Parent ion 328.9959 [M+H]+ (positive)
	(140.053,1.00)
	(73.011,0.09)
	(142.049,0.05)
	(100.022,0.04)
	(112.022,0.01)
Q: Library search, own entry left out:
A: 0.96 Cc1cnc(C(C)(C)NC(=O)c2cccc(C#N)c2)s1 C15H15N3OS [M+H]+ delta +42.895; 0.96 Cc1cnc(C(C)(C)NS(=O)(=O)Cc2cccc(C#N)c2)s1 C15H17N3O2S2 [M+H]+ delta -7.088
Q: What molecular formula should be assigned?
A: C12H13BrN2O2S
Q: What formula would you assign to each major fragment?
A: 140.053 C7H10NS+, 100.022 C4H6NS+
Q: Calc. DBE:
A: 7
Q: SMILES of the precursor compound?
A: Cc1cnc(C(C)(C)NC(=O)c2ccc(Br)o2)s1
Q: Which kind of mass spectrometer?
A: Bruker timsTOF Pro 2
Q: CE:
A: 40 eV
Q: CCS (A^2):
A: 164.7
